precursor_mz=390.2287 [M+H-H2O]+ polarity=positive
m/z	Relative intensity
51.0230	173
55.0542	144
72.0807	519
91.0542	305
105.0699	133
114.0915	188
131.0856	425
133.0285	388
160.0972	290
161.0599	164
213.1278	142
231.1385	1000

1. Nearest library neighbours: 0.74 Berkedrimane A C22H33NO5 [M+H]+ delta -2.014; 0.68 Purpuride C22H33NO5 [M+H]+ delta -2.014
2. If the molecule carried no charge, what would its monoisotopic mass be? 407.2308
3. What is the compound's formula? C22H33NO6
4. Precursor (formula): C22H32NO5+
5. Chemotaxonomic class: Organoheterocyclic compounds > Naphthofurans
6. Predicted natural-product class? Terpenoids > Sesquiterpenoids > Drimane sesquiterpenoids
7. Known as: Berkedrimane B
8. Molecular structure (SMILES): C12(C)C(OC(=O)C(NC(C)=O)C(C)C)CCC(C)(C)C1CC=C1C(=O)OCC12O
9. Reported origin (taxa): Penicillium solitum
10. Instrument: Orbitrap ID-X, MSn scans merged into one pseudo-MS2
11. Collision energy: merged NCE 15/20/40/60
